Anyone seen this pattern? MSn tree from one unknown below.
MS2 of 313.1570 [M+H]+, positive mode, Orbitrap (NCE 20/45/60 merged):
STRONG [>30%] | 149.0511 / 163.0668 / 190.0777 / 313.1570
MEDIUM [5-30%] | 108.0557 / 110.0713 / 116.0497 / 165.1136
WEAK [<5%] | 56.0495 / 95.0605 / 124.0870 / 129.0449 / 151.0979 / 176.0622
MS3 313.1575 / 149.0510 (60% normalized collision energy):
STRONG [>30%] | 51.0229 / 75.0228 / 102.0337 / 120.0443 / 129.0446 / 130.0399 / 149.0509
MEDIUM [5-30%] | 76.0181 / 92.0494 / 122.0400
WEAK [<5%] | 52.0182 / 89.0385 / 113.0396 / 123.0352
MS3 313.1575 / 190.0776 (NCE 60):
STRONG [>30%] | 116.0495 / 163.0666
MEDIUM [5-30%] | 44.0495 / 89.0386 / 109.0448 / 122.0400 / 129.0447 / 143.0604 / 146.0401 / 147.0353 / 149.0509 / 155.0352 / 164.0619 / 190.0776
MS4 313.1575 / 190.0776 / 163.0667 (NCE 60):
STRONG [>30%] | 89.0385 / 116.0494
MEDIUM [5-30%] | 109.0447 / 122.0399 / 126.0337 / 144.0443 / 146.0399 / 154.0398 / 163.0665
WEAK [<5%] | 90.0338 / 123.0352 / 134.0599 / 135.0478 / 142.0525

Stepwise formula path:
C16H18FN6+, minus C8H12N4 gives C8H6FN2+
C16H18FN6+, minus C6H9N3 gives C10H9FN3+, minus CHN gives C9H8FN2+
1. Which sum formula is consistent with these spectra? C16H17FN6
2. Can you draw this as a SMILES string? Cn1cc(N2CCN(c3ncnc4c(F)cccc34)CC2)cn1
